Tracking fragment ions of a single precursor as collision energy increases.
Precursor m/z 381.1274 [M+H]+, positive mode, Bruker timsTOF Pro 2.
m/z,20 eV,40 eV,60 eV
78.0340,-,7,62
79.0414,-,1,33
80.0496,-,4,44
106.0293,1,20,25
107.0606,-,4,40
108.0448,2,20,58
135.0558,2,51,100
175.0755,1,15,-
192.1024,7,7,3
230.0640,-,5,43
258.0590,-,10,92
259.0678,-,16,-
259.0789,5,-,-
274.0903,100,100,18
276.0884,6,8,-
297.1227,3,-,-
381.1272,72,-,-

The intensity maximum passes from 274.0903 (C15H16NO2S+) at low energy to 135.0558 (C7H7N2O+) at high energy.
1. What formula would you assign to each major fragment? 274.0903 C15H16NO2S+; 259.0678 C14H13NO2S+; 258.0590 C14H12NO2S+; 230.0640 C13H12NOS+; 175.0755 C11H11O2+; 135.0558 C7H7N2O+; 108.0448 C6H6NO+; 107.0606 C6H7N2+
2. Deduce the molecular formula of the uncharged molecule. C21H20N2O3S
3. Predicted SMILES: COc1cc2c(cc1OC)C(c1cccs1)N(C(=O)c1cccnc1)CC2
4. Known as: 6,7-dimethoxy-2-(pyridine-3-carbonyl)-1-(thiophen-2-yl)-1,2,3,4-tetrahydroisoquinoline
